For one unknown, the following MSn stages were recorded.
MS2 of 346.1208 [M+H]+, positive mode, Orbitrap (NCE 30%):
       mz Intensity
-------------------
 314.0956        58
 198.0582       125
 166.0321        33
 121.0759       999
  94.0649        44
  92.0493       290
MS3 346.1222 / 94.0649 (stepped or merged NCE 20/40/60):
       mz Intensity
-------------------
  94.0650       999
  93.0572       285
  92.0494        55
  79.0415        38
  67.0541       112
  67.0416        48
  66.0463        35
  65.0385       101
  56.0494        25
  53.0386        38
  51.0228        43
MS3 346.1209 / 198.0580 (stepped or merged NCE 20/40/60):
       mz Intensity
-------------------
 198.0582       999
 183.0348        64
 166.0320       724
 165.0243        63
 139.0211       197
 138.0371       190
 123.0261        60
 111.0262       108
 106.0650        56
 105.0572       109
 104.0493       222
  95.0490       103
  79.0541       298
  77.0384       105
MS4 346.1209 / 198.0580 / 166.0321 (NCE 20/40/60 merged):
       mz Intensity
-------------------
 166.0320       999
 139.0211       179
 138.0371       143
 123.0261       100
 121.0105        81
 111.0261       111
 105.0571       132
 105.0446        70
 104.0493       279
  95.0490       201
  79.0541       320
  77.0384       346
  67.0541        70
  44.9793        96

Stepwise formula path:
C17H20N3O3S+, minus C11H12N2O3S gives C6H8N+
C17H20N3O3S+, minus C8H8N2O gives C9H12NO2S+, minus CH4O gives C8H8NOS+
Identify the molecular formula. C17H19N3O3S. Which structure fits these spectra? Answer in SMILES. COC(=O)c1c(NC(=O)CNCc2cccnc2)sc2c1CCC2.
